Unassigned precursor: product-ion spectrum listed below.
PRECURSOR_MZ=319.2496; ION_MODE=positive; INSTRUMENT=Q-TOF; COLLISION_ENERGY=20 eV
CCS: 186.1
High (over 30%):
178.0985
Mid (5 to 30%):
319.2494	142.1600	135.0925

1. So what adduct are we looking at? [M+H]+
2. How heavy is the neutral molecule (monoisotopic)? 318.2420
3. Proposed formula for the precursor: C18H31N4O+
4. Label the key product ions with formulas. 178.0985 C9H12N3O+; 142.1600 C9H20N+; 135.0925 C8H11N2+
5. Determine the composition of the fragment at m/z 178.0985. C9H12N3O+
6. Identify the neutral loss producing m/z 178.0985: C9H19N
7. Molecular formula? C18H30N4O
8. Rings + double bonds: 6
9. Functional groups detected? urea, imidazole
10. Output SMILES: CC(C)C1CN(C(=O)NCc2cn3c(n2)CCCC3)C1C(C)C
